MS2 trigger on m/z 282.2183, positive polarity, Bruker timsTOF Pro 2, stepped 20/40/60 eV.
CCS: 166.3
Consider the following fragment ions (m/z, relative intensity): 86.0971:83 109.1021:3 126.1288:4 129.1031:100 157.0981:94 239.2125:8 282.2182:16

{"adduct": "[M+H]+", "neutral_mass": "281.2103", "precursor_ion": "C15H28N3O2+", "fragments": "239.2125 C14H27N2O+; 157.0981 C7H13N2O2+; 129.1031 C6H13N2O+; 126.1288 C8H16N+; 86.0971 C5H12N+", "neutral_losses": "CHNO (isocyanic acid) to 239.2125", "formula": "C15H27N3O2", "rdbe": "4", "groups": "amide; urea", "smiles": "CC(C)(C)C(NC(N)=O)C(=O)N1CC(C)(C)C1C1CC1"}
